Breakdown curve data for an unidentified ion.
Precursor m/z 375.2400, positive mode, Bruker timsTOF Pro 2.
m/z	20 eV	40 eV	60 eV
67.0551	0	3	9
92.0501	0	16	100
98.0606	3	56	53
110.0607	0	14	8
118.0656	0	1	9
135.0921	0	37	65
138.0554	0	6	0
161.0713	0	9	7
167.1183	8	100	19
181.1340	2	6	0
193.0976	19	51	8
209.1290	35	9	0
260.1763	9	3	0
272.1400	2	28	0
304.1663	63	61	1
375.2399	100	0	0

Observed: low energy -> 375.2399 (C20H31N4O3+) base peak; high energy -> 92.0501 (C6H6N+) base peak.
State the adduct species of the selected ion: [M+H]+
Note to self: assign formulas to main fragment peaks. 304.1663 C16H22N3O3+; 272.1400 C15H18N3O2+; 209.1290 C11H17N2O2+; 193.0976 C10H13N2O2+; 167.1183 C9H15N2O+; 135.0921 C8H11N2+; 110.0607 C6H8NO+; 98.0606 C5H8NO+
Top-ranked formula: C20H30N4O3
Structure, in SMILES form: COCCN(Cc1ccccn1)C(=O)C1CCN(C(=O)N2CCCC2)CC1
Compound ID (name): N-(2-methoxyethyl)-N-[(pyridin-2-yl)methyl]-1-(pyrrolidine-1-carbonyl)piperidine-4-carboxamide
